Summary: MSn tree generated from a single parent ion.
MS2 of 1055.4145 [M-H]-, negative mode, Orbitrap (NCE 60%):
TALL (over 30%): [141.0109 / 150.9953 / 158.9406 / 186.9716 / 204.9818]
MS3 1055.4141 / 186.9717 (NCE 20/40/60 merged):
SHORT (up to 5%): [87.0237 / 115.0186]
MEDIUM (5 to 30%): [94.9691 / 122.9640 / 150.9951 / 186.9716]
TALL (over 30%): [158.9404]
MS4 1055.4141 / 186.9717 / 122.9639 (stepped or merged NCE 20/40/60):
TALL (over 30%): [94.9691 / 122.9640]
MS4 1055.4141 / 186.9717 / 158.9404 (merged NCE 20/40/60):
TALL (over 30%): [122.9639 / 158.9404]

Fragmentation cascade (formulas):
C52H73Cl2O18-, minus C44H68O17 gives C8H5Cl2O-, minus C2H4 gives C6HCl2O-
Formula: C52H74Cl2O18
Np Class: Polyketides; Macrolides; Ansa macrolides
Smiles: CCc1c(Cl)c(O)c(Cl)c(O)c1C(=O)OC1C(C)OC(OCC2=CC=CCC(O)C(C)=CC(CC)C(OC3OC(C)(C)C(OC(=O)C(C)C)C(O)C3O)C(C)=CC(C)=CCC(C(C)O)OC2=O)C(OC)C1O
Name: Fidaxomicin
